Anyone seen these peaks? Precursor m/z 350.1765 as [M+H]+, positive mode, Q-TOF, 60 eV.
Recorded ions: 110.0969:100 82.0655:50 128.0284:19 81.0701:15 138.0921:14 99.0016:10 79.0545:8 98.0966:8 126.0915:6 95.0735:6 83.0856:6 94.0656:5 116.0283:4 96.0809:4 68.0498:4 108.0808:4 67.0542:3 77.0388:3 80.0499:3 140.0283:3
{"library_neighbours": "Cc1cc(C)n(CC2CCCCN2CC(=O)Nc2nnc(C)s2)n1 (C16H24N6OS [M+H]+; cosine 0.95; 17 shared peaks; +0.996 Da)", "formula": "C15H23N7OS", "fragments": "128.0284 C4H6N3S+, 110.0969 C7H12N+, 82.0655 C5H8N+", "smiles": "Cc1nc(C)n(CC2CCCCN2CC(=O)Nc2nnc(C)s2)n1", "name": "2-{2-[(3,5-dimethyl-1H-1,2,4-triazol-1-yl)methyl]piperidin-1-yl}-N-(5-methyl-1,3,4-thiadiazol-2-yl)acetamide"}
